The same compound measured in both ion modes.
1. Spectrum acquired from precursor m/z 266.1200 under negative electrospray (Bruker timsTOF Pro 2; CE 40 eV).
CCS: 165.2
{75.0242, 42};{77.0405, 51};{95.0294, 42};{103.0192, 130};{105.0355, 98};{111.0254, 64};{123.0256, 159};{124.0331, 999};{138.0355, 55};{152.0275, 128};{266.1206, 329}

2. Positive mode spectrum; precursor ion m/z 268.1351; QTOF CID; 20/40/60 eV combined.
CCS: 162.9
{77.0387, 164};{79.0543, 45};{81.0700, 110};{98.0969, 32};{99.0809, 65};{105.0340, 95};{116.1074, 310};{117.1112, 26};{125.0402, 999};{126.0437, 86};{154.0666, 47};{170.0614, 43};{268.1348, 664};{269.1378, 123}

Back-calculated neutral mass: 267.1273 from 266.1200 as [M-H]-, 267.1278 from 268.1351 as [M+H]+.
FORMULA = C14H18FNO3
FRAGMENTS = from the [M+H]+ precursor, 125.0402 C7H6FO+; 116.1074 C6H14NO+; 105.0340 C7H5O+; 81.0700 C6H9+; 77.0387 C6H5+
SMILES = c1cc(CC(=O)NCC2CCCOC2)cc(F)c1O
